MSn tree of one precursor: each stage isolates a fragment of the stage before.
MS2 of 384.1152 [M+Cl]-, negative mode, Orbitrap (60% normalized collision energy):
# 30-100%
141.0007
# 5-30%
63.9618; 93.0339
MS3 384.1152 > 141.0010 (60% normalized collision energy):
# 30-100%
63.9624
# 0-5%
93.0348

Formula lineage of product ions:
C17H23ClN3O3S- -(C11H18ClN3O)-> C6H5O2S-
Formula	C17H23N3O3S
Smiles	Cc1cc(NC(=O)CCCS(=O)(=O)c2ccccc2)n(C(C)C)n1
